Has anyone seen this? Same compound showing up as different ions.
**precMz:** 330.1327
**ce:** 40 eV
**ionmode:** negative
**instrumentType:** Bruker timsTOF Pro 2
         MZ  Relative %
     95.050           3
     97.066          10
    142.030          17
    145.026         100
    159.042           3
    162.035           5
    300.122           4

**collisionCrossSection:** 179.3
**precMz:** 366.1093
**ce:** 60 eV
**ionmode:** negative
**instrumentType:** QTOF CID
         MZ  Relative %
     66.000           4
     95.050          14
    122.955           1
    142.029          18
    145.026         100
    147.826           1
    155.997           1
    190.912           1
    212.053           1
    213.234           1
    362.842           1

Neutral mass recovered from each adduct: 331.1400 from 330.1327 as [M-H]-; 331.1399 from 366.1093 as [M+Cl]-.
1. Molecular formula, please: C16H20F3NO3
2. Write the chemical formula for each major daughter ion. from the [M+Cl]- precursor, 145.026 C7H4F3-; 95.050 C6H7O-
3. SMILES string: O=C(NC(CO)c1ccccc1C(F)(F)F)C1(O)CCCCC1
